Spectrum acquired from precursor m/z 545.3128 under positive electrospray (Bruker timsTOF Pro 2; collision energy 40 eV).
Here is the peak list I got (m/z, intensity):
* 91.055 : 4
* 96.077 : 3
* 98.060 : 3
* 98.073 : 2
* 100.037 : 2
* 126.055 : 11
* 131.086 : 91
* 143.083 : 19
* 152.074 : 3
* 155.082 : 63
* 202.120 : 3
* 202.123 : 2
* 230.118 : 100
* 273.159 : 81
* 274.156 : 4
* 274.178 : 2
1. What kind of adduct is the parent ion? [2M+H]+
2. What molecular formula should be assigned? C16H20N2O2
3. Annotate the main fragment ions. 273.159 C16H21N2O2+; 230.118 C14H16NO2+; 131.086 C10H11+
4. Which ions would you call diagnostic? 91.055 = benzyl/tropylium
5. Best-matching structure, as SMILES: CN1CC(C(=O)NCC2CC2c2ccccc2)CC1=O
6. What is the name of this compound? 1-methyl-5-oxo-N-{[(1R,2R)-2-phenylcyclopropyl]methyl}pyrrolidine-3-carboxamide
